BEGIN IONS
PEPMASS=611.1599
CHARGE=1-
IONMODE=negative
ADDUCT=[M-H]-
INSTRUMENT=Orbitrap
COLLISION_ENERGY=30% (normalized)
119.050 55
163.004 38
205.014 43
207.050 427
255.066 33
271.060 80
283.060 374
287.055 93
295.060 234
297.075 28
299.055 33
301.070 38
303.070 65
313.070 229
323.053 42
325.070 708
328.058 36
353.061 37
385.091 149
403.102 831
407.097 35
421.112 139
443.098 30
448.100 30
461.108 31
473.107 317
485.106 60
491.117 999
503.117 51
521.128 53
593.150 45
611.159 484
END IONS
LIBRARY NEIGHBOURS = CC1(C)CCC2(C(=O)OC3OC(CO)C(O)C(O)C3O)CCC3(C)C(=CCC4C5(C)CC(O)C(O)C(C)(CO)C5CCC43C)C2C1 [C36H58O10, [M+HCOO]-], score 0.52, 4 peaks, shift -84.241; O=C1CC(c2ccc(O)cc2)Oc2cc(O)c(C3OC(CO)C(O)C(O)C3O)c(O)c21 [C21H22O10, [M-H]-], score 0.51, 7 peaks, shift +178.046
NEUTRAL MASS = 612.1690
CANDIDATE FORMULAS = C33H29FN4O3S2 (+1.1 ppm), C25H28N10O5S2 (-2.3 ppm), C27H32O16 (-3.0 ppm); 493 CHNOPSFCl formulas within 5 ppm
FORMULA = C27H32O16
PRECURSOR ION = C27H31O16-
RDBE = 12
NP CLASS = Shikimates and Phenylpropanoids / Flavonoids
SMILES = O=C1C(=C(O)C=Cc2ccc(O)cc2)C(O)=C(C2OC(CO)C(O)C(O)C2O)C(=O)C1(O)C1OC(CO)C(O)C(O)C1O
NAME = Hydroxysafflor Yellow A
REPORTED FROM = Carthamus tinctorius
